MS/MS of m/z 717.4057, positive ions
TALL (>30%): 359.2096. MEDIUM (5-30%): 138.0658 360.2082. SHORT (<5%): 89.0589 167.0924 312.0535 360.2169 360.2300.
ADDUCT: [2M+H]+
NEUTRAL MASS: 358.2005
FORMULA: C19H26N4O3
PRECURSOR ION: C38H53N8O6+
FRAGMENTS: 359.2096 C19H27N4O3+, 167.0924 C7H11N4O+, 138.0658 C6H8N3O+
RDBE: 9
SMILES: CCOc1cc2c(cc1OCC)CN(C(=O)c1c(C)nn(C)c1N)CC2
INSTRUMENT: Bruker timsTOF Pro 2
COLLISION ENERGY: stepped 20/40/60 eV
